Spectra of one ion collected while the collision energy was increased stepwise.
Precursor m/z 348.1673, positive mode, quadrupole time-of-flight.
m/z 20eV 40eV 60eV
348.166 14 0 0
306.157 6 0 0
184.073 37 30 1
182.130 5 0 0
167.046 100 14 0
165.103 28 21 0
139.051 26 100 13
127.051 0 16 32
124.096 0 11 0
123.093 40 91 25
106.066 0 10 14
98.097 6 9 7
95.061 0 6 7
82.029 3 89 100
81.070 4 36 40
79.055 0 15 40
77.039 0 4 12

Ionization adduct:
[M+H]+
Anyone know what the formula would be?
C16H21N5O4
Inferred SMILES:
C1CCCC(NC(=O)Cn2ccc(=O)n(C)c2=O)(c2noc(C)n2)C1
